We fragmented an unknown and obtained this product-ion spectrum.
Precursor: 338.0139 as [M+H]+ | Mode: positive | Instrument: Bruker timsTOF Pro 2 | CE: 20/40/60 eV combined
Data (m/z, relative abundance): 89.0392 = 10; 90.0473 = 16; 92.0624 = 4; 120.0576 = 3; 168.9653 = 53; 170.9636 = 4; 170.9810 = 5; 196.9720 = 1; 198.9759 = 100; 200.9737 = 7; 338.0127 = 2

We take [M+H]+, so the intact neutral weighs 338.0139 - 1.0073 = 337.0066 Da.
Elemental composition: C13H12BrN3O3, +1.2 ppm, RDBE 9.
Major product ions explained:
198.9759 C8H8BrO+, loss of C5H5N3O2
170.9810 C7H8Br+, loss of C6H5N3O3
168.9653 C7H6Br+, loss of C6H7N3O3
92.0624 C7H8+, loss of C6H5BrN3O3
90.0473 C7H6+, loss of C6H7BrN3O3
89.0392 C7H5+, loss of C6H8BrN3O3
Fragment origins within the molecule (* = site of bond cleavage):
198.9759 *Cc1cc(Br)ccc1OC
170.9810 *Cc1cc(Br)ccc1*
168.9653 *Cc1cc(Br)ccc1*
Annotation: COc1ccc(Br)cc1Cn1nc(C(N)=O)ccc1=O, C13H12BrN3O3
